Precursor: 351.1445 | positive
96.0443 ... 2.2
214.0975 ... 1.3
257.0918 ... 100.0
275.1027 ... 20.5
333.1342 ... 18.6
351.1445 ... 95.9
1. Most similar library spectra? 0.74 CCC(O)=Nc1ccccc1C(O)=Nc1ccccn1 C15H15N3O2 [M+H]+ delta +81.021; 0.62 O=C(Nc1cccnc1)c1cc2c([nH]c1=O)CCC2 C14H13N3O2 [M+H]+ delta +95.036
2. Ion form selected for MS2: [M+H]+
3. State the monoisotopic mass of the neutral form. 350.1379
4. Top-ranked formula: C19H18N4O3
5. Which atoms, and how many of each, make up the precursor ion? C19H19N4O3+
6. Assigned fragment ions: 333.1342 C19H17N4O2+; 257.0918 C14H13N2O3+
7. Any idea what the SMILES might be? Cc1noc(C)c1CC(=O)Nc1cccc(C(=O)Nc2ccccn2)c1
8. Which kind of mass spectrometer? Orbitrap ID-X
9. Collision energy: NCE 20%
